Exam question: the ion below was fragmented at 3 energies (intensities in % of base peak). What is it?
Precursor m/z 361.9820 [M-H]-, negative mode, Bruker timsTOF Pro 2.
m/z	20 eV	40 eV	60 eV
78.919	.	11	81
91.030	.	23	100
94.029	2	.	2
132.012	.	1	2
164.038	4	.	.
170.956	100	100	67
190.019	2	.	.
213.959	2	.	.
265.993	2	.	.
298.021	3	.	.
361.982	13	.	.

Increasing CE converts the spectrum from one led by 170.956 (C5H4BrN2-) to one led by 91.030 (C5H3N2-).
formula: C11H14BrN3O4S
smiles: COC1CS(=O)(=O)CC1NC(=O)Nc1ccncc1Br
name: 1-(3-bromopyridin-4-yl)-3-(4-methoxy-1,1-dioxo-1lambda6-thiolan-3-yl)urea
